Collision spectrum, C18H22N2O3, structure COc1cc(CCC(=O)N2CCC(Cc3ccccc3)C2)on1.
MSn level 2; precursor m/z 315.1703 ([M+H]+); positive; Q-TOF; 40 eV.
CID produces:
91.055 100
94.029 28
112.040 37
117.071 63
122.024 22
126.056 84
145.102 49
162.128 74
